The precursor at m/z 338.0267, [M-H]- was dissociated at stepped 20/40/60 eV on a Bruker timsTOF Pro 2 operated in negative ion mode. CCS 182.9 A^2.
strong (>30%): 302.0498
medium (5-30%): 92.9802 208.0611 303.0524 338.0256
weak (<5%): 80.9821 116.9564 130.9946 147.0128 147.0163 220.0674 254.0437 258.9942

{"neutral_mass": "339.0332", "precursor_ion": "C15H13ClNO4S-", "fragments": "302.0498 C15H12NO4S-; 208.0611 C10H10NO4-; 92.9802 C5HS-", "neutral_losses": "ClH (hydrogen chloride) to 302.0498", "formula": "C15H14ClNO4S", "rdbe": "9", "groups": "amide, methoxy, benzene ring, thiophene, aryl chloride", "smiles": "COc1cc(C(=O)NCc2ccc(Cl)s2)cc2c1OCCO2"}
